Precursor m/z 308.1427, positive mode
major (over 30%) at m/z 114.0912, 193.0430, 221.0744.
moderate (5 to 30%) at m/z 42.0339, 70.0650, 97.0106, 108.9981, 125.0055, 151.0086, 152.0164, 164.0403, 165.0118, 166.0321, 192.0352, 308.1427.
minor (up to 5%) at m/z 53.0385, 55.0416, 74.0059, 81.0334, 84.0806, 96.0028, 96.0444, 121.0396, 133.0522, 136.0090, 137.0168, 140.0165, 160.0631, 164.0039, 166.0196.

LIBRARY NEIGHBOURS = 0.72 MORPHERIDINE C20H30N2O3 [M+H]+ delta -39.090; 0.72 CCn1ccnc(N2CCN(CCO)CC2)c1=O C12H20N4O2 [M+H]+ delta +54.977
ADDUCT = [M+H]+
FORMULA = C15H21N3O2S
FRAGMENTS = 221.0744 C11H13N2OS+; 193.0430 C9H9N2OS+; 192.0352 C9H8N2OS+; 166.0321 C8H8NOS+; 164.0403 C8H8N2S+; 151.0086 C7H5NOS+; 114.0912 C6H12NO+; 70.0650 C4H8N+
NEUTRAL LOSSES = C4H9NO (morpholine) to 221.0744
SMILES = C(C)Oc1ccc2nc(NCCN3CCOCC3)sc2c1
INSTRUMENT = Orbitrap ID-X, MSn scans merged into one pseudo-MS2
COLLISION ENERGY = merged NCE 20/30/40/60
